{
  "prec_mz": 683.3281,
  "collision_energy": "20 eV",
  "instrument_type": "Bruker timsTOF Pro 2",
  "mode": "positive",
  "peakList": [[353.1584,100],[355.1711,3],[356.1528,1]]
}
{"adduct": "[2M+Na]+", "formula": "C17H22N4O3", "precursor_ion": "C34H44N8NaO6+"}
